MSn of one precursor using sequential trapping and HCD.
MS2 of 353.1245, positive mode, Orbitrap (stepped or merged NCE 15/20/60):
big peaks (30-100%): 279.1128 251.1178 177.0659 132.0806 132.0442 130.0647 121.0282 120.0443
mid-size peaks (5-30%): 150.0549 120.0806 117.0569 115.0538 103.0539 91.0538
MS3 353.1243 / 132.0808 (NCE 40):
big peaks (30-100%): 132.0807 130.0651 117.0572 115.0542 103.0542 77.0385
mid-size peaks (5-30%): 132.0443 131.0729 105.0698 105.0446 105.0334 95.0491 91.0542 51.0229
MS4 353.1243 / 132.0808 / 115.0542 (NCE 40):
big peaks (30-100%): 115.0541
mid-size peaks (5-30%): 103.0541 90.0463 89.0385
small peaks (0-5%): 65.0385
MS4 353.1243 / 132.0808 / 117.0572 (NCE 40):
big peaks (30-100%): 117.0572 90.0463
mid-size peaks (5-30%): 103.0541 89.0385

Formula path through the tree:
C18H17N4O4+, minus C9H7N3O4 gives C9H10N+, minus H3N gives C9H7+
C18H17N4O4+, minus C9H7N3O4 gives C9H10N+, minus CH3 gives C8H7N+
ADDUCT	[M+H]+
FORMULA	C18H16N4O4
SMILES	O=C(Cn1nnc2ccccc2c1=O)NC(Cc1ccccc1)C(=O)O
